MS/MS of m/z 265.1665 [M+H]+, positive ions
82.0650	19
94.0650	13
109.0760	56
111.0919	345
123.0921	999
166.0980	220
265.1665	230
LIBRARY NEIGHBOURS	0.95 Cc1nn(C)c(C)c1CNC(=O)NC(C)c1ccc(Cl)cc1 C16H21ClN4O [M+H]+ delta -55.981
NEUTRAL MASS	264.1586
CANDIDATE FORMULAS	C13H20N4O2 (+2.3 ppm), C11H25N2O3P (-4.0 ppm), C12H24O6 (+7.3 ppm); 7 CHNOPSFCl formulas within 10 ppm
FORMULA	C13H20N4O2
GROUPS	urea, pyrazole
SMILES	C12COCC1C2NC(=O)NCc1c(C)nn(C)c1C
INSTRUMENT	Bruker timsTOF Pro 2
COLLISION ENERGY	20/40/60 eV combined
CCS	166.5
